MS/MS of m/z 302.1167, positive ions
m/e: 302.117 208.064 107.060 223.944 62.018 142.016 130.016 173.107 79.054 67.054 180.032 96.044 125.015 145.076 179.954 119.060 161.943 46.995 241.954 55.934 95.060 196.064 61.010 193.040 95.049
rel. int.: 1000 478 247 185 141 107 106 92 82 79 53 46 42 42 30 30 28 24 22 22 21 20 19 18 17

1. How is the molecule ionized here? [M+H]+
2. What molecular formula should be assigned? C15H16ClN5
3. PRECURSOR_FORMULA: C15H17ClN5+
4. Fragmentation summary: 208.064 C10H11ClN3+, 180.032 C8H7ClN3+, 173.107 C11H13N2+, 142.016 C5H5ClN3+, 130.016 C4H5ClN3+, 107.060 C6H7N2+, 79.054 C6H7+, 67.054 C5H7+
5. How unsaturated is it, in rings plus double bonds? 10
6. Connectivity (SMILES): Clc1cnc(N2CCC3CN(c4ccccn4)CC32)nc1
7. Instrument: Orbitrap ID-X
8. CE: NCE 20/45/60 merged
